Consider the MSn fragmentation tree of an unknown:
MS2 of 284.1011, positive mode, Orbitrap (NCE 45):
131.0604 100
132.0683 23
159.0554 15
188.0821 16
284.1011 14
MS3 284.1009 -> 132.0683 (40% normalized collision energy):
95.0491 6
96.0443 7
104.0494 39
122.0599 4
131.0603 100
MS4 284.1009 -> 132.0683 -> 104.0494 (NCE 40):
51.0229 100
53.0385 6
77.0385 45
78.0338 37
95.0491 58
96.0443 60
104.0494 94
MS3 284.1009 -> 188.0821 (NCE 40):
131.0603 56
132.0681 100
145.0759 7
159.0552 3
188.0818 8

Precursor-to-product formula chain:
C13H13F3N3O+ -(C5H5F3NO)-> C8H8N2+ -(CH2N)-> C7H6N+
C13H13F3N3O+ -(C3H3F3)-> C10H10N3O+
1. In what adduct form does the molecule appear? [M+H]+
2. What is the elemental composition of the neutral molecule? C13H12F3N3O
3. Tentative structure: O=C(Cc1c[nH]c2ncccc12)N1CC(C(F)(F)F)C1
